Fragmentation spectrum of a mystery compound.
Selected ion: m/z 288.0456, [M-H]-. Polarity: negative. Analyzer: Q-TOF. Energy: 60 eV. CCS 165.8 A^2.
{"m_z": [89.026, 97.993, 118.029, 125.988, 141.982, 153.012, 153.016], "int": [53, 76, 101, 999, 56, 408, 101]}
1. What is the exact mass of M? 289.0539
2. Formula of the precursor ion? C12H15ClNO3S-
3. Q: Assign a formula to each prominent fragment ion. 125.988 C6H3ClO-
4. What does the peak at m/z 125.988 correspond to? C6H3ClO-
5. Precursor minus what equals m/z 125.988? C6H12NO2S
6. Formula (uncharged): C12H16ClNO3S
7. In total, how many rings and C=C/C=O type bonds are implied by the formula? 5
8. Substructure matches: methoxy, sulfonamide, benzene ring, aryl chloride
9. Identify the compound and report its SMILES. COc1cc(S(=O)(=O)NC2CCCC2)ccc1Cl
